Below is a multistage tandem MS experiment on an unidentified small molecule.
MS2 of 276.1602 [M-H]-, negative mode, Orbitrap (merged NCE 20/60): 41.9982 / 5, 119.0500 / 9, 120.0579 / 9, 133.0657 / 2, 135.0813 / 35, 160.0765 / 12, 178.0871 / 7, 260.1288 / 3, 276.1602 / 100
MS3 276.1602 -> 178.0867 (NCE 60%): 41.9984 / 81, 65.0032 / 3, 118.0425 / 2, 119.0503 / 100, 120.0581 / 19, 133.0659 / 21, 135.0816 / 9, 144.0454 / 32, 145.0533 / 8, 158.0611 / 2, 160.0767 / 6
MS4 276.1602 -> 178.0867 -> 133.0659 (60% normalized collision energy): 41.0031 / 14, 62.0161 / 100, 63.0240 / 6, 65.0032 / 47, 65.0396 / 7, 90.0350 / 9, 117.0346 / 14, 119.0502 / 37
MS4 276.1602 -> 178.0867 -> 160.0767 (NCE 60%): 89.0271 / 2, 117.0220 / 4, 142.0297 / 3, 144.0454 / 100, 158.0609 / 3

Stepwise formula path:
C16H22NO3- -(C6H10O)-> C10H12NO2- -(CH3NO)-> C9H9O-
C16H22NO3- -(C6H10O)-> C10H12NO2- -(H2O)-> C10H10NO-
Formula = C16H23NO3
Smiles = CC(C)c1ccc(C(=O)NC2CCCCC2O)c(O)c1
